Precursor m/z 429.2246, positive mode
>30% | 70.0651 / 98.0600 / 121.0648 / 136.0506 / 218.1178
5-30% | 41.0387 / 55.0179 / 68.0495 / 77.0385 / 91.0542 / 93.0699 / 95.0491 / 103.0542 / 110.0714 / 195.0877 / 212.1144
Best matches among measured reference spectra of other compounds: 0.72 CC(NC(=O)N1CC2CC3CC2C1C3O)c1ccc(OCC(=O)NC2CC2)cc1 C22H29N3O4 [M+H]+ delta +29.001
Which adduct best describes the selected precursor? [M+H]+
Formulas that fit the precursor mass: C21H28N6O4 (+0.3 ppm), C19H41O4PS2 (-2.5 ppm), C15H37N6O2PS2 (+3.8 ppm), C23H37ClO3S (+5.0 ppm); 55 CHNOPSFCl formulas within 5 ppm
Give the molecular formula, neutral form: C21H28N6O4
Key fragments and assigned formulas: 218.1178 C13H16NO2+; 212.1144 C8H14N5O2+; 195.0877 C8H11N4O2+; 136.0506 C6H6N3O+; 121.0648 C8H9O+; 98.0600 C5H8NO+; 70.0651 C4H8N+; 55.0179 C3H3O+
Inferred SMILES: CNC(=O)Cn1nc(NC(=O)NC(C)c2ccc(OCC(=O)NC3CC3)cc2)cc1C
Instrument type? Orbitrap ID-X, MSn scans merged into one pseudo-MS2
Collision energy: merged NCE 15/20/40/60
